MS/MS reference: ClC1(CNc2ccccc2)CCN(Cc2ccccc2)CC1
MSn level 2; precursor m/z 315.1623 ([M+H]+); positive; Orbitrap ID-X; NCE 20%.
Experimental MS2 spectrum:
222.1042 100 C13H17ClN+
315.1619 88 C19H24ClN2+
158.0961 29 C11H12N+
279.1854 12 C19H23N2+
91.0541 12 C7H7+
172.1119 8 C12H14N+
186.1275 6 C13H16N+
160.1119 5 C11H14N+
146.0962 3 C10H12N+
